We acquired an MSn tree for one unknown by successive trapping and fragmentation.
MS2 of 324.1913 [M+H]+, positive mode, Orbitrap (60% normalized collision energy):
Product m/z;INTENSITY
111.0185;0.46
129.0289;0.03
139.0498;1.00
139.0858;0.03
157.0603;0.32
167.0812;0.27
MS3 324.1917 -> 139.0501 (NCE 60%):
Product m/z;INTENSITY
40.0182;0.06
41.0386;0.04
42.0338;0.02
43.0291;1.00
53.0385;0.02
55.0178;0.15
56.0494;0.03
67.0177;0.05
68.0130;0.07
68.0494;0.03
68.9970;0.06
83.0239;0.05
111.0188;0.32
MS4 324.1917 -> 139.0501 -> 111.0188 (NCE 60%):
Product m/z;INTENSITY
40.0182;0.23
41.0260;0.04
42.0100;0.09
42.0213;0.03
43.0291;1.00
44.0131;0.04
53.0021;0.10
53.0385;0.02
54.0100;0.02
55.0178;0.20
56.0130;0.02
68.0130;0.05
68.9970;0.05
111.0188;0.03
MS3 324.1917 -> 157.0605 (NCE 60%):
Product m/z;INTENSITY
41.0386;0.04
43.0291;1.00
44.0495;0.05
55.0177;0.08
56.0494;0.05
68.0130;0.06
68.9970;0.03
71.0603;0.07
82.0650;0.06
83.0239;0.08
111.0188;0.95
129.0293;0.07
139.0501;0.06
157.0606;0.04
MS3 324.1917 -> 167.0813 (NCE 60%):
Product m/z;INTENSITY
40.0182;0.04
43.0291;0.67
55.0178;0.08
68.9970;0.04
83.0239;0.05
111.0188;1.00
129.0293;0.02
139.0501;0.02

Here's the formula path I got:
C16H26N3O4+ -(C10H19NO2)-> C6H7N2O2+ -(C2H4)-> C4H3N2O2+
C16H26N3O4+ -(C8H15NO2)-> C8H11N2O2+
- Elemental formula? C16H25N3O4
- Propose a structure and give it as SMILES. CCOC(=O)C1CCN(C(=O)c2cn(CC)nc2OCC)CC1
